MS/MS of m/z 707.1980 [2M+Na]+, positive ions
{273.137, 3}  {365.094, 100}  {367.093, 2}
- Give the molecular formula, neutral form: C18H18N2O3S
- Calc. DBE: 11
- MS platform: Bruker timsTOF Pro 2
- Energy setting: 40 eV
- Collision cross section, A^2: 245.8
